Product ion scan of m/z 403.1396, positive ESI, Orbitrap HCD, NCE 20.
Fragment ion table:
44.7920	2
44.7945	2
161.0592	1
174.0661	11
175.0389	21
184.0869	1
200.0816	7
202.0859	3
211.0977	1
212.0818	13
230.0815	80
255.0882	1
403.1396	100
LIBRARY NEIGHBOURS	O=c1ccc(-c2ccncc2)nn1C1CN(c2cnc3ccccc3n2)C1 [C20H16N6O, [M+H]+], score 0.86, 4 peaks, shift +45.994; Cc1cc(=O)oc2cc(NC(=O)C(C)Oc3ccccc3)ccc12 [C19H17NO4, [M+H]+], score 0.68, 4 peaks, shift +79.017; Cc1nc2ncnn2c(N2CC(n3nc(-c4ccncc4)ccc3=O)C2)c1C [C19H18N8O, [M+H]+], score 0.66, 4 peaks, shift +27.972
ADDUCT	[M+H]+
FORMULA	C22H18N4O4
PRECURSOR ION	C22H19N4O4+
FRAGMENTS	230.0815 C13H12NO3+; 212.0818 C12H10N3O+; 175.0389 C10H7O3+
SMILES	COc1cccc2cc(C(=O)N3CC(n4nc(-c5ccncc5)ccc4=O)C3)oc12
